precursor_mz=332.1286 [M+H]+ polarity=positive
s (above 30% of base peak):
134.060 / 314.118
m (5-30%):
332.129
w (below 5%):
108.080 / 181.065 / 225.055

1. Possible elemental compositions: C21H17NO3 (+1.5 ppm), C13H27ClFNOS2 (+2.0 ppm), C19H19F2NS (+2.1 ppm); 30 CHNOPSFCl formulas within 5 ppm
2. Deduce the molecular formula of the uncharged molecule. C21H17NO3
3. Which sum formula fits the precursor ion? C21H18NO3+
4. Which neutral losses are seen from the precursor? H2O (water) to 314.118
5. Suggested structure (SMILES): CN(C(=O)c1ccccc1-c1ccccc1C(=O)O)c1ccccc1
6. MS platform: Orbitrap ID-X
7. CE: NCE 15
